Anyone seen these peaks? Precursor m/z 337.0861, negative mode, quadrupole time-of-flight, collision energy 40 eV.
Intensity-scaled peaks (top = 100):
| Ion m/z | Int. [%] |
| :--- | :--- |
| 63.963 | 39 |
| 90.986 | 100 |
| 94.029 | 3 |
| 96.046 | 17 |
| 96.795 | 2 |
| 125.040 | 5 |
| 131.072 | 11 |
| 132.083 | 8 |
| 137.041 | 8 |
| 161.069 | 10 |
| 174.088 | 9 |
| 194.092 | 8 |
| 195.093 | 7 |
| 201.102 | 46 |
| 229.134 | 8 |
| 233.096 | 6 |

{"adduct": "[M-H]-", "fragments": "201.102 C12H13N2O-; 90.986 C2H3O2S-; 63.963 O2S-", "formula": "C15H18N2O5S", "rdbe": "8", "groups": "carboxylic acid, amide, aniline nitrogen, sulfonamide, benzene ring", "smiles": "O=C(O)CN(C(=O)c1cccc(N2CCCS2(=O)=O)c1)C1CC1"}
